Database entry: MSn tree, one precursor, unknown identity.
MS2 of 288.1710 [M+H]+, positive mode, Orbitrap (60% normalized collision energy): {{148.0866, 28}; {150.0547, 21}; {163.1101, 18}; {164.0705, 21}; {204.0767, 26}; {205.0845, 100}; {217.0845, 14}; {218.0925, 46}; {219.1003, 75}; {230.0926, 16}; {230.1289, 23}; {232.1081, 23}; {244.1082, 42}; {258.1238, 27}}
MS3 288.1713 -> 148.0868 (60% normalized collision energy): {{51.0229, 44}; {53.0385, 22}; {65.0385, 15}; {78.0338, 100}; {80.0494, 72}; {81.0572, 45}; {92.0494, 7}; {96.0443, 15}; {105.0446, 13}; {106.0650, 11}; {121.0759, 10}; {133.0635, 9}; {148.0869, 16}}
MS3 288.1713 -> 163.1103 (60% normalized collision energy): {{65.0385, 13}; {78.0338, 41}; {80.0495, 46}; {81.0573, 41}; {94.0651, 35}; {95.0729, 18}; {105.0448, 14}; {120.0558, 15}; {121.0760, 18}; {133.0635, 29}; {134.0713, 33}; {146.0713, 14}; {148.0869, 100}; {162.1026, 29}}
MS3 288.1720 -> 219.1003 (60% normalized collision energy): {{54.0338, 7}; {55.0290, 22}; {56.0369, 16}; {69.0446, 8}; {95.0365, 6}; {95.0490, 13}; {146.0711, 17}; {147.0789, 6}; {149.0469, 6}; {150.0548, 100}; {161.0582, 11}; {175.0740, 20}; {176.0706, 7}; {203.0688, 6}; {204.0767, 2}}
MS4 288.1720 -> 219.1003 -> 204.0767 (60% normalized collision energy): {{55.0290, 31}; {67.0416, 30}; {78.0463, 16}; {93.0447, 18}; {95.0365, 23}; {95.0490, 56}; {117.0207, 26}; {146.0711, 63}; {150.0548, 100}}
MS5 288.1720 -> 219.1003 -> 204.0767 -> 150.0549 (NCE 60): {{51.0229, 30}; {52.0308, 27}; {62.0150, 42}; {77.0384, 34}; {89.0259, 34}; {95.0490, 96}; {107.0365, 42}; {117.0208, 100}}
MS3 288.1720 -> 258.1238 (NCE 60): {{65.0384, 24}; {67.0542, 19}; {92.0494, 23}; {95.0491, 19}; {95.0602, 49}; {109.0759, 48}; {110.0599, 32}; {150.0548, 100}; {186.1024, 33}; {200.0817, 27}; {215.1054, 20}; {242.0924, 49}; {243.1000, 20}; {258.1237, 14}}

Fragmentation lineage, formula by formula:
C16H22N3O2+ -(C8H12O2)-> C8H10N3+
C16H22N3O2+ -(C5H9)-> C11H13N3O2+ -(CH3)-> C10H10N3O2+ -(C2H2N2)-> C8H8NO2+
C16H22N3O2+ -(C2H6)-> C14H16N3O2+
FORMULA: C16H21N3O2
SMILES: n1nc2n(c1-c1ccc(OC)cc1OC)CCCCCC2
